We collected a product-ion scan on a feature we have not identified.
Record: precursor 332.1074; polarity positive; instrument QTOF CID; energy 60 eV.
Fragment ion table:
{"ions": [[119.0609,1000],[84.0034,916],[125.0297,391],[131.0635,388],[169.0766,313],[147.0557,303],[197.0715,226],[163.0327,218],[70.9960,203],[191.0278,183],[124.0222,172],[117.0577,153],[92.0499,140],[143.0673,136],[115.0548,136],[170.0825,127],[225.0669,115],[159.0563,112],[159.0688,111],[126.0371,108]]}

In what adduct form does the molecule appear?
[M+H]+
What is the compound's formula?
C16H17N3O3S
Structure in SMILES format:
COC(C)c1nc(C)c(C(=O)N2CC(=O)Nc3ccccc32)s1
